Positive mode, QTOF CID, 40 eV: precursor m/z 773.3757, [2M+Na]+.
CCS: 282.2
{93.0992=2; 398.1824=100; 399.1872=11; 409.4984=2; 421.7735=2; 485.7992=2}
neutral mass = 375.1947
formula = C23H25N3O2
